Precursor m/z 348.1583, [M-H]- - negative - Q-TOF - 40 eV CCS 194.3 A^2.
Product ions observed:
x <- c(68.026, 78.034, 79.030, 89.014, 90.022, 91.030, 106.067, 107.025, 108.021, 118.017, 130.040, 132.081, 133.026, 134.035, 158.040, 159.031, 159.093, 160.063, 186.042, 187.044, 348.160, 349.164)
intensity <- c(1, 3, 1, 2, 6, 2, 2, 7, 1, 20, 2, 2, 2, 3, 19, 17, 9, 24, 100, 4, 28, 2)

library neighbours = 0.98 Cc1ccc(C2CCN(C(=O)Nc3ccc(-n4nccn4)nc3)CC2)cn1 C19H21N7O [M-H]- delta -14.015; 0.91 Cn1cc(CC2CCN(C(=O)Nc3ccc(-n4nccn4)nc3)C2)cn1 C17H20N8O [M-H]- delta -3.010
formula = C18H19N7O
fragments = 186.042 C8H4N5O-; 160.063 C7H6N5-; 159.093 C10H11N2-
smiles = O=C(Nc1ccc(-n2nccn2)nc1)N1CCC(c2cccnc2)CC1
